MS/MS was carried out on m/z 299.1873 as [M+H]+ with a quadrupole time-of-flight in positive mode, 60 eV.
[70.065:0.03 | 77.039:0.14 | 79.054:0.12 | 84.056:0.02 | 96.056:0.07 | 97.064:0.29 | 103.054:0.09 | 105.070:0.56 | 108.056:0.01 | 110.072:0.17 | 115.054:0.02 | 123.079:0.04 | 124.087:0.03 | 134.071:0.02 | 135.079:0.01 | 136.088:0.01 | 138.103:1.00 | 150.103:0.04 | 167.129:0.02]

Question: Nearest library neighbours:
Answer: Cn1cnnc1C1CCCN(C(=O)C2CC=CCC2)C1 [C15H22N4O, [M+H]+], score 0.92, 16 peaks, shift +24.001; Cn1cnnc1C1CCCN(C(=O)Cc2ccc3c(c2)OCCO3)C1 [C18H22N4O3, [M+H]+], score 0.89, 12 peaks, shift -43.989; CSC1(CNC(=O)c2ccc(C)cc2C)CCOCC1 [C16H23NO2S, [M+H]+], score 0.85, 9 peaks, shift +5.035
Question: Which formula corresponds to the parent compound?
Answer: C17H22N4O
Question: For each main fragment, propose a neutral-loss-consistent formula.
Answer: 138.103 C7H12N3+, 105.070 C8H9+, 97.064 C6H9O+
Question: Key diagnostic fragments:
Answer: 77.039 = phenyl
Question: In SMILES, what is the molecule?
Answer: Cc1ccccc1CC(=O)N1CCCC(c2nncn2C)C1
